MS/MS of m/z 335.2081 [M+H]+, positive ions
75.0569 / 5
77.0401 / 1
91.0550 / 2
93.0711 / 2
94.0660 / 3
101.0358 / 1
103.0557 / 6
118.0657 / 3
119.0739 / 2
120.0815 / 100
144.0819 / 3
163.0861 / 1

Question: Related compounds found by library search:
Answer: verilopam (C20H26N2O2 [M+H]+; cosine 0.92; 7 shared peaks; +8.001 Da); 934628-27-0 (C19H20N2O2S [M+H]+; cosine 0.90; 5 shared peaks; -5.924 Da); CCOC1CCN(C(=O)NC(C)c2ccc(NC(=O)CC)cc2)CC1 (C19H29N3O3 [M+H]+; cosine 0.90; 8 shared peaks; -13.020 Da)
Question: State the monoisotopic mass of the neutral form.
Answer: 334.2005
Question: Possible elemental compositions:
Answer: C17H26N4O3 (+1.0 ppm), C12H26F4N4O2 (+4.9 ppm), C10H23FN10O2 (+5.6 ppm), C17H29ClF2N2 (+6.3 ppm), C12H24F2N8O (-9.8 ppm); 20 CHNOPSFCl formulas within 10 ppm
Question: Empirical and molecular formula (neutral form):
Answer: C17H26N4O3
Question: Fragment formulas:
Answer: 120.0815 C8H10N+; 103.0557 C8H7+; 75.0569 C2H7N2O+
Question: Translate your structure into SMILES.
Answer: CC(=O)Nc1ccc(CCNC(=O)NCC(=O)NC(C)(C)C)cc1
Question: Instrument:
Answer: Bruker timsTOF Pro 2
Question: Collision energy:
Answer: 60 eV
Question: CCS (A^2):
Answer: 173.8
